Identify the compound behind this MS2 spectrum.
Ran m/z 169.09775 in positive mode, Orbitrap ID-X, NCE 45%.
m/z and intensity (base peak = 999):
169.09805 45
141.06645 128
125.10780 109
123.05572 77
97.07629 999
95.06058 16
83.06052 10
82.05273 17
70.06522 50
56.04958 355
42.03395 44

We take [M+H]+, so the intact neutral weighs 169.09775 - 1.0073 = 168.0905 Da.
Candidates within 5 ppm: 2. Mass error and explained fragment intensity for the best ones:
C5H13FN2O3 -3.3 ppm, 0%
C8H12N2O2 +3.5 ppm, 100%
Annotation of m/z 125.10780 as C7H13N2+ requires C8H12N2O2; C5H13FN2O3 cannot supply it.
Fragment-based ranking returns C8H12N2O2; error = +3.5 ppm, RDBE = 4.
Fragment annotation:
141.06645 C6H9N2O2+, loss of ethylene (C2H4)
125.10780 C7H13N2+, loss of carbon dioxide (CO2)
123.05572 C6H7N2O+, loss of C2H6O
97.07629 C5H9N2+, loss of C3H4O2
Structural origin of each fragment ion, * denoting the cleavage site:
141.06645 *n1nc(C)c(C(=O)O)c1C
125.10780 *c1c(C)nn(CC)c1C
123.05572 *C(=O)c1c(C)nn(*)c1C
97.07629 *c1c(C)nn(*)c1C
Confirmed: CCn1nc(C)c(C(=O)O)c1C (C8H12N2O2).
